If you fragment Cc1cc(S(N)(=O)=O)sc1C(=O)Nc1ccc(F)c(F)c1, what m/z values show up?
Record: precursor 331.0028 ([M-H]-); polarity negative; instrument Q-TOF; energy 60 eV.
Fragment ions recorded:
70.996[100]; 77.965[67] [NO2S-]; 103.981[53]; 79.980[46] [H2NO2S-]; 175.984[14] [C5H6NO2S2-]; 78.033[9]; 111.014[5]; 63.961[4] [O2S-]; 78.037[4]; 78.975[4]; 113.008[3]
CCS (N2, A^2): 168.7
